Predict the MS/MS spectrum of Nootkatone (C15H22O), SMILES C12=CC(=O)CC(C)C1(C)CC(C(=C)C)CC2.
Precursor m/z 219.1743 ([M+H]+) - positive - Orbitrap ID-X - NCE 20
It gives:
219.175 / 100 C15H23O+
163.112 / 40 C11H15O+
81.070 / 29 C6H9+
109.101 / 21 C8H13+
149.096 / 20 C10H13O+
111.080 / 18 C7H11O+
123.117 / 16 C9H15+
